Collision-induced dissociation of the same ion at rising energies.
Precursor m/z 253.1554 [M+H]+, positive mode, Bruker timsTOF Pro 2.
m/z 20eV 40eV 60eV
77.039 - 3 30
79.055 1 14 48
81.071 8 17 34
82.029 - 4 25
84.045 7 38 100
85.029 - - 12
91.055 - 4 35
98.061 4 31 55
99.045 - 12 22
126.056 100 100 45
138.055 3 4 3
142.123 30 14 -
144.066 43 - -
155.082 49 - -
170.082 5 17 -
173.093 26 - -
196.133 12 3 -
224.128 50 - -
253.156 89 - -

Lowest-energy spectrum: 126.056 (C6H8NO2+) on top. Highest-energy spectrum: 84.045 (C4H6NO+) on top.
FORMULA	C13H20N2O3
SMILES	O=C1CC(C(=O)N2CCOCC2C2CCC2)CN1
